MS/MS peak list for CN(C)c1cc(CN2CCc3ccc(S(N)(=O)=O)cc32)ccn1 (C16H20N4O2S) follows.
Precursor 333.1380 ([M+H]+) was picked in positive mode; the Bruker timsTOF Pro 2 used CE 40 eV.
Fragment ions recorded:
252.1499 (4%) C16H18N3+
136.1001 (100%) C8H12N2+
134.0843 (27%) C8H10N2+
123.0921 (3%) C7H11N2+
121.0763 (4%) C7H9N2+
119.0630 (3%)
107.0732 (7%)
94.0651 (3%) C6H8N+
93.0576 (4%) C6H7N+
CCS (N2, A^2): 174.3
